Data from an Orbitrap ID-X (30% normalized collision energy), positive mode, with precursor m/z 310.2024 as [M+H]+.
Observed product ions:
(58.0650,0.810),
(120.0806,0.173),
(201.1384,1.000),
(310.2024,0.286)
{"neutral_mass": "309.1953", "precursor_ion": "C18H24N5+", "formula": "C18H23N5", "smiles": "N1(c2ccccc2)CC2CN(Cc3nnc4n3CCC4)CC2C1"}
